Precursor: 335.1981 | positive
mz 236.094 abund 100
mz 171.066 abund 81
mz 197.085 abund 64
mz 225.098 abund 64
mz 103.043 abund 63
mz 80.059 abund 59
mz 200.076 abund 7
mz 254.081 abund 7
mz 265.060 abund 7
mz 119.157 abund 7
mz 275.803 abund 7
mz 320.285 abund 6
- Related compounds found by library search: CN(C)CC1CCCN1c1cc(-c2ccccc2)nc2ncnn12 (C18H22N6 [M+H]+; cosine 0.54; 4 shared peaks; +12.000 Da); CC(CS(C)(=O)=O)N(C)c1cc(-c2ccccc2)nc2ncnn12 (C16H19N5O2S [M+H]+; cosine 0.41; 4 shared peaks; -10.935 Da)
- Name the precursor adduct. [M+H]+
- Anyone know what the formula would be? C19H22N6
- For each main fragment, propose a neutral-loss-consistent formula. 236.094 C13H10N5+; 171.066 C9H7N4+
- Output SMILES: c1ccc(-c2cc(N3CCC(N4CCCC4)C3)n3ncnc3n2)cc1
- Which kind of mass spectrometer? Bruker timsTOF Pro 2
- Energy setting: 60 eV
- CCS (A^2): 254.6
